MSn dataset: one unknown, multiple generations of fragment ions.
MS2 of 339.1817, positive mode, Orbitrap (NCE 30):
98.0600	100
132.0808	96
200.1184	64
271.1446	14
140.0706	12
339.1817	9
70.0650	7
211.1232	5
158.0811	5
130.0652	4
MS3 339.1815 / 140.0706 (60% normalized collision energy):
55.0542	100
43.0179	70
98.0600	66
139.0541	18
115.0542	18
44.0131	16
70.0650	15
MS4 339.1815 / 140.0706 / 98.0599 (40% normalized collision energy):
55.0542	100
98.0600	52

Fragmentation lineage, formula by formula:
C19H23N4O2+, minus C12H13N3 gives C7H10NO2+, minus C2H2O gives C5H8NO+
{"adduct": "[M+H]+", "formula": "C19H22N4O2", "smiles": "CC(=O)N1CCC(C(=O)N2CC(n3cccn3)Cc3ccccc32)C1"}
